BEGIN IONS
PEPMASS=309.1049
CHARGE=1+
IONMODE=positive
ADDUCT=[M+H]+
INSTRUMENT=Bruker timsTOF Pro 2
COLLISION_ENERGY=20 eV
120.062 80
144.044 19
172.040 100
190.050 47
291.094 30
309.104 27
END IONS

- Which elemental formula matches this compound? C15H14F2N2O3
- SMILES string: O=C(c1cc2ccccc2c(=O)[nH]1)N1CC(F)(F)CC1CO
